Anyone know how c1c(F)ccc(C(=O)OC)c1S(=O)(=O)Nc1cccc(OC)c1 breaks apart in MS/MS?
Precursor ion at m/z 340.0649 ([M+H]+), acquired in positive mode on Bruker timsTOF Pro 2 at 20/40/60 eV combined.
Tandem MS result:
+++ [over 30%]: 138.056,216.997. ++ [5 to 30%]: 77.039,93.058,94.066,95.029,110.016,123.025,123.067,153.034,201.059,308.040.
